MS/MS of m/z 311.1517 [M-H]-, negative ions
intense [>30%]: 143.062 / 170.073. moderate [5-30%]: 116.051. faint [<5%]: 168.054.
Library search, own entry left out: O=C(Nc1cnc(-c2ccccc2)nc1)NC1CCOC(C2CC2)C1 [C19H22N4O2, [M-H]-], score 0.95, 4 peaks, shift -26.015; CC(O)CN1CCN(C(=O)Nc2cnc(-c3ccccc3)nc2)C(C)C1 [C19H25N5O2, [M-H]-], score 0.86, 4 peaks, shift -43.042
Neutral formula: C17H20N4O2
Can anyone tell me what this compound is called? 1-(oxepan-4-yl)-3-(2-phenylpyrimidin-5-yl)urea
Suggested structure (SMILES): O=C(Nc1cnc(-c2ccccc2)nc1)NC1CCCOCC1
Instrument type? Bruker timsTOF Pro 2
Collision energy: 60 eV
CCS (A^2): 184.4
